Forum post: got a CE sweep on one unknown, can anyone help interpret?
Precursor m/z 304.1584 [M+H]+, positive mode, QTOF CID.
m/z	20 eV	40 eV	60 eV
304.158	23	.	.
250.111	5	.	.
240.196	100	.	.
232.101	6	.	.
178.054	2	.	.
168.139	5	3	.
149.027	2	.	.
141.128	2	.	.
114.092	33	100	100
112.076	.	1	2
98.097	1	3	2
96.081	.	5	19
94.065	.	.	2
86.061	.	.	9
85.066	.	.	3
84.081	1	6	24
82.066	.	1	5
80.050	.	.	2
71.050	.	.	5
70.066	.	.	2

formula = C14H25NO4S
smiles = O=S(=O)(CC1CCOC1)N1CCCC(OCC2CC2)C1
